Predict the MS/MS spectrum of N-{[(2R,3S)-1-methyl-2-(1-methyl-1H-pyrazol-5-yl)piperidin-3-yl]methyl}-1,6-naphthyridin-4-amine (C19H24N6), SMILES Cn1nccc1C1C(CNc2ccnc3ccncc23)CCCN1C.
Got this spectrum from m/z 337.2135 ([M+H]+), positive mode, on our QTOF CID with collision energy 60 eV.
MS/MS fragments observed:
**large [>30%]** 158.072 [C9H8N3+]
**medium [5-30%]** 95.061 [C5H7N2+] / 130.053 [C8H6N2+] / 131.061 [C8H7N2+] / 157.064 [C9H7N3+]
**small [<5%]** 98.097 [C6H12N+] / 104.049 [C7H6N+] / 129.045 [C8H5N2+] / 146.072 [C8H8N3+]
CCS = 178.8
